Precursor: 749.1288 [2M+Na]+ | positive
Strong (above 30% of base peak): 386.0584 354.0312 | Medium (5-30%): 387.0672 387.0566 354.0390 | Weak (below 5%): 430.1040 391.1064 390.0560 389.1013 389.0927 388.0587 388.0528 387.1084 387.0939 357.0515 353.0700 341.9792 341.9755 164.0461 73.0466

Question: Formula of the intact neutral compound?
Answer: C16H14FN3O4S
Question: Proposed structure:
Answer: COCc1c(C(=O)Nc2ccn(CC(=O)O)n2)sc2cccc(F)c12
Question: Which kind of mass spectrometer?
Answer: Bruker timsTOF Pro 2
Question: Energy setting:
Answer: 60 eV
Question: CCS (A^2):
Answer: 253.5
